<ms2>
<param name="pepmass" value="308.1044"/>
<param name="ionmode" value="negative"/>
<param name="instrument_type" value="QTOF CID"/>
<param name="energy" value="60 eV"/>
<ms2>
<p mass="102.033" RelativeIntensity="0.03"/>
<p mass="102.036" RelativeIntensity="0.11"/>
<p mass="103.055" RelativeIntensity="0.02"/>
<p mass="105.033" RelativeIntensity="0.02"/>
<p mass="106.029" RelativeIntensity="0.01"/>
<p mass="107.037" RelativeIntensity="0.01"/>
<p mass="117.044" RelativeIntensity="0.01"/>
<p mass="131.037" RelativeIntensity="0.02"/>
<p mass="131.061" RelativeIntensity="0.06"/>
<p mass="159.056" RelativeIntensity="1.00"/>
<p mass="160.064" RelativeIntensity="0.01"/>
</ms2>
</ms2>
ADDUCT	[M-H]-
FORMULA	C17H15N3O3
SMILES	COc1ccc(NC(=O)Cc2n[nH]c(=O)c3ccccc23)cc1
